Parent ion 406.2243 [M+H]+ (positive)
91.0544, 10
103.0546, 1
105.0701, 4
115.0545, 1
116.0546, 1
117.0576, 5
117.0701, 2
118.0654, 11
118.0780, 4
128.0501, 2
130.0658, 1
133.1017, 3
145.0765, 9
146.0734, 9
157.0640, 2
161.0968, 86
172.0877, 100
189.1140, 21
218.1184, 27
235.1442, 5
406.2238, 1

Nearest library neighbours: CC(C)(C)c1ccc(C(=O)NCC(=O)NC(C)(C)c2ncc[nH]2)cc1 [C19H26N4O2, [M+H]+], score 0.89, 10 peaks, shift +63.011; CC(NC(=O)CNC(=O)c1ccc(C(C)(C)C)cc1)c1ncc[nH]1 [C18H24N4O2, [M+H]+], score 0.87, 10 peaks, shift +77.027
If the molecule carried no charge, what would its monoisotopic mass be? 405.2165
Empirical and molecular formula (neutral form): C23H27N5O2
Structure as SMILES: CC(NC(=O)CNC(=O)c1ccc(C(C)(C)C)cc1)c1ccc(-n2cncn2)cc1
Can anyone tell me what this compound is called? 2-[(4-tert-butylphenyl)formamido]-N-{1-[4-(1H-1,2,4-triazol-1-yl)phenyl]ethyl}acetamide
Instrument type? Bruker timsTOF Pro 2
Collision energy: stepped 20/40/60 eV
Collision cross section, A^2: 210.9
